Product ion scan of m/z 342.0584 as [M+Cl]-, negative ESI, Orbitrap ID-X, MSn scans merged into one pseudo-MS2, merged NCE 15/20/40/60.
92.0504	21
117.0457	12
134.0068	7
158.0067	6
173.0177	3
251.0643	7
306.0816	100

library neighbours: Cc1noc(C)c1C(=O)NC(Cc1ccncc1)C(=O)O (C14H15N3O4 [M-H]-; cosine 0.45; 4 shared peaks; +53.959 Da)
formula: C16H13N5S
fragments: 306.0816 C16H12N5S-; 134.0068 C7H4NS-; 92.0504 C6H6N-
neutral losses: ClH (hydrogen chloride) to 306.0816
smiles: c12ccccc1nc(-c1c(Nc3ccccc3)n[nH]c1N)s2
